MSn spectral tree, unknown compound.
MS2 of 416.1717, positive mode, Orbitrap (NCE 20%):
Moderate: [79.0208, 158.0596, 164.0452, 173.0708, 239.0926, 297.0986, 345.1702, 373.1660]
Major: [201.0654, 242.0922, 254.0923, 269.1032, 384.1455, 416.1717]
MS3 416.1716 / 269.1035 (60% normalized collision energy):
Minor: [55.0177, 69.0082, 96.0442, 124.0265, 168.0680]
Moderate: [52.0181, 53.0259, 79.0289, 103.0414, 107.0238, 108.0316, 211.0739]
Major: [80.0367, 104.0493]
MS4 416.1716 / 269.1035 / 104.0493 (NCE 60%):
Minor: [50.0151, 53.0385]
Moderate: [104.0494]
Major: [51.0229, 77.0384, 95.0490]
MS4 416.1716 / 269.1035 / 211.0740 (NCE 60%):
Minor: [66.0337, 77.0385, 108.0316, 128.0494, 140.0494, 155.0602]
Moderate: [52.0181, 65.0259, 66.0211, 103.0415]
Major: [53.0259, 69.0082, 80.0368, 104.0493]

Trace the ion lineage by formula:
C23H22N5O3+, minus C9H9NO gives C14H13N4O2+, minus C7H7N3O2 gives C7H6N+
Precursor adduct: [M+H]+. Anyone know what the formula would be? C23H21N5O3. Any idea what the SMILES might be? COCc1cc2nn(CC(=O)N3CCc4ccccc43)c(=O)n2c(-c2ccccc2)n1.
